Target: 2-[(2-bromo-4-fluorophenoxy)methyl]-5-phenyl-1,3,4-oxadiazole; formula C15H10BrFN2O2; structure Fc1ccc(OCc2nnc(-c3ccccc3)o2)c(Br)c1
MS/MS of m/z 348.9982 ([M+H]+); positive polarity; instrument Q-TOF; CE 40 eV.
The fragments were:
77.0393 <0.08> 103.0551 <0.23> 105.0341 <0.74> 117.0583 <0.07> 118.0534 <0.18> 131.0604 <0.03> 159.0552 <0.03> 160.0636 <1.00>
CCS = 168.3
